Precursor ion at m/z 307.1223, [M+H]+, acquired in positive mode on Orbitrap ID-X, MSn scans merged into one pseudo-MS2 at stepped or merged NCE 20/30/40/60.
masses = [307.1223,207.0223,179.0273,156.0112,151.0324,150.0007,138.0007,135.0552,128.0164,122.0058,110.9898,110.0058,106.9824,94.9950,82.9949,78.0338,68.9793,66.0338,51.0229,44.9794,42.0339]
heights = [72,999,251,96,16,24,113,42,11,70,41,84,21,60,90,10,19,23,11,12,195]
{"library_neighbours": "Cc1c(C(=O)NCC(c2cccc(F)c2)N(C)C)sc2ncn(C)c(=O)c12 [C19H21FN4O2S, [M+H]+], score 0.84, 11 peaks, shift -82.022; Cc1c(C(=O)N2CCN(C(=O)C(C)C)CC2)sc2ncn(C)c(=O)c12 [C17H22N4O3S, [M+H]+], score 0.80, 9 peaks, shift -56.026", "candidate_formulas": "C14H18N4O2S (-0.1 ppm), C15H24Cl2O2 (-1.0 ppm), C11H22ClF3N2S (+1.9 ppm); 22 CHNOPSFCl formulas within 5 ppm", "formula": "C14H18N4O2S", "fragments": "207.0223 C9H7N2O2S+; 179.0273 C8H7N2OS+; 42.0339 C2H4N+", "smiles": "Cc1c(C(=O)N2CCN(C)CC2)sc2ncn(C)c(=O)c12"}
